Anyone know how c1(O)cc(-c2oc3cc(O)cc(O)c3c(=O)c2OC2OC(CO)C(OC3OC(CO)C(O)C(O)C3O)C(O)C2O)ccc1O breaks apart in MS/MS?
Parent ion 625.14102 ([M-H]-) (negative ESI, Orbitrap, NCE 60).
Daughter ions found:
peakList = {
    151.00375: 0.118,
    178.99854: 0.038,
    227.03464: 0.030,
    243.02901: 0.147,
    254.02100: 0.042,
    255.02889: 0.471,
    271.02362: 1.000,
    300.02600: 0.518
}
